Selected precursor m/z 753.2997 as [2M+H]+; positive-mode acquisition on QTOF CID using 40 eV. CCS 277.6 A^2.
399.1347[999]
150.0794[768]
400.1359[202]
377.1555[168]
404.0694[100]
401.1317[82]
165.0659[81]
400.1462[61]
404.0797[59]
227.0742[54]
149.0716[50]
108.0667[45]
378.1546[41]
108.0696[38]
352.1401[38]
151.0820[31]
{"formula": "C19H24N2O4S", "fragments": "227.0742 C11H15O3S+, 150.0794 C8H10N2O+, 149.0716 C8H9N2O+, 108.0696 C6H8N2+", "name": "N-{4-[2-methoxy-4-methyl-5-(propan-2-yl)benzenesulfonamido]phenyl}acetamide", "smiles": "COc1cc(C)c(C(C)C)cc1S(=O)(=O)Nc1ccc(NC(C)=O)cc1"}
